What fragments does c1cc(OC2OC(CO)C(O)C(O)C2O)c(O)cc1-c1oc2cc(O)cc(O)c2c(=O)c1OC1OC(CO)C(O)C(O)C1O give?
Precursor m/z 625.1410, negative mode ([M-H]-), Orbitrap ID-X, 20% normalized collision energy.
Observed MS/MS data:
BEGIN PEAKS
625.1378 / 4 C27H29O17-
463.0852 / 100 C21H19O12-
301.0332 / 68 C15H9O7-
END PEAKS
